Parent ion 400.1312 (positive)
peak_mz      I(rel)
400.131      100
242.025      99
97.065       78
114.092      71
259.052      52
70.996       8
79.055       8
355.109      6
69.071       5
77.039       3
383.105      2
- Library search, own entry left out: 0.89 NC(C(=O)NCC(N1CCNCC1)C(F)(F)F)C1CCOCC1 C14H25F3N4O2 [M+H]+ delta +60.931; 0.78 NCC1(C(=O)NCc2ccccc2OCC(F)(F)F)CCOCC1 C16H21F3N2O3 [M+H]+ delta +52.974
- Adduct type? [M+H]+
- Candidate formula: C18H20F3N3O2S
- Give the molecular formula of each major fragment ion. 242.025 C11H7F3NS+; 114.092 C6H12NO+; 97.065 C6H9O+
- Structure, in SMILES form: NC(C(=O)NCc1csc(-c2ccc(C(F)(F)F)cc2)n1)C1CCCCO1
- Which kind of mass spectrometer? Bruker timsTOF Pro 2
- Collision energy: stepped 20/40/60 eV
- Collision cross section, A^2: 191.7
